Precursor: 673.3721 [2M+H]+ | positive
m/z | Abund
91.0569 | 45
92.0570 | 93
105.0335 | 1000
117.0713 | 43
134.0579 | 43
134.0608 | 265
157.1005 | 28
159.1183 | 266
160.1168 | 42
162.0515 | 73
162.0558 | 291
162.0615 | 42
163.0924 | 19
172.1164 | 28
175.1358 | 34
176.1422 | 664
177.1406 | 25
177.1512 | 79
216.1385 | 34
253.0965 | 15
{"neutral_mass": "336.1838", "formula": "C21H24N2O2", "fragments": "162.0558 C9H8NO2+, 159.1183 C12H15+, 105.0335 C7H5O+", "smiles": "O=C(CNC(=O)c1ccccc1)NC1CCC(c2ccccc2)CC1", "instrument": "Bruker timsTOF Pro 2", "collision_energy": "60 eV", "ccs": "264.7"}
